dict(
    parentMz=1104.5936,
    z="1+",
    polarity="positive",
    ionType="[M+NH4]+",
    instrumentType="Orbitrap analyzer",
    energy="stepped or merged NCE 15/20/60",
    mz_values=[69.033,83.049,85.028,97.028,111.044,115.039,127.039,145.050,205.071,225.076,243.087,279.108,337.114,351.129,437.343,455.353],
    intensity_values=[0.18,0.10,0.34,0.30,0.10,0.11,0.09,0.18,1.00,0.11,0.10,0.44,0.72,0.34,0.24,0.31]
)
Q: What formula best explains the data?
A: C54H86O22
Q: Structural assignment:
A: CC(=O)OC1C(O)COC(OC2C(C)OC(OC3C(OC4C(OC5CCC6(C)C(CCC7(C)C6CC=C6C8CC(C)(C)CCC8(C(=O)O)CCC67C)C5(C)CO)OC(CO)C(O)C4O)OCC(O)C3O)C(O)C2O)C1O
